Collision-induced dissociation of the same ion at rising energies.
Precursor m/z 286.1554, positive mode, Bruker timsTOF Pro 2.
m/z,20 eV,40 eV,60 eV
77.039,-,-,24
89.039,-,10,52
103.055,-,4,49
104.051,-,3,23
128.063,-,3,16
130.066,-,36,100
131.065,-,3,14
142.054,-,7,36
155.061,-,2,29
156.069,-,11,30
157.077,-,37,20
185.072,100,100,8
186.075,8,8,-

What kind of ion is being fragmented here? [M+H]+. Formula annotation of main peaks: 185.072 C11H9N2O+, 157.077 C10H9N2+, 156.069 C10H8N2+, 155.061 C10H7N2+, 142.054 C9H6N2+, 104.051 C7H6N+, 103.055 C8H7+, 89.039 C7H5+. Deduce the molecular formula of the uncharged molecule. C16H19N3O2. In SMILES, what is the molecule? COCC1(NC(=O)c2ccc(-n3cccn3)c(C)c2)CC1. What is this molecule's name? N-[1-(methoxymethyl)cyclopropyl]-3-methyl-4-(1H-pyrazol-1-yl)benzamide.
